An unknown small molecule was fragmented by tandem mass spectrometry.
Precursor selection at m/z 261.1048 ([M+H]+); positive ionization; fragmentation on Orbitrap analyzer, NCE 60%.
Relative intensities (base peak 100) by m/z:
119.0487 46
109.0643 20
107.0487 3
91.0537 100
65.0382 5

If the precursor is [M+H]+, then M = 261.1048 - 1.0073 = 260.0975 Da.
5 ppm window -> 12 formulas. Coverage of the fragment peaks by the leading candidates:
C16H17ClO +2.8 ppm, 100%
C14H16N2OS -3.1 ppm, 100%
C15H17O2P +3.5 ppm, 100%
Coverage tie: C14H16N2OS and C16H17ClO. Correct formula C14H16N2OS, mass error -3.1 ppm, RDBE 8.
Annotated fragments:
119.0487 C8H7O+, loss of C6H10N2S
107.0487 C7H7O+, loss of C7H10N2S
91.0537 C7H7+, loss of C7H10N2OS
Substructure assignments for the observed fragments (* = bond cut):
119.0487 *C(=O)c1ccccc1C
107.0487 *C(=O)c1ccccc1*
91.0537 *c1ccccc1C
Compound: Cc1ccccc1C(=O)Nc1ncc(C(C)C)s1; Formula: C14H16N2OS
